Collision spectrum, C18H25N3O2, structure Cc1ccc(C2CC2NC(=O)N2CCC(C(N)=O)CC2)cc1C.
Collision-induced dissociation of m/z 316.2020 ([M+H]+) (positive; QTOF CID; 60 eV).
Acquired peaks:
strong (>30%): 67.0551 [C5H7+] 84.0815 [C5H10N+] 94.0656 [C6H8N+] 105.0704 [C8H9+] 112.0762 [C6H10NO+] 115.0548 [C9H7+] 129.0706 [C10H9+] 130.0772 [C10H10+]
medium (5-30%): 65.0396 [C5H5+] 69.0708 [C5H9+] 77.0395 [C6H5+] 91.0547 [C7H7+] 110.0608 [C6H8NO+] 117.0703 [C9H9+] 128.0623 [C10H8+] 145.1020 [C11H13+]
CCS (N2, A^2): 183.5
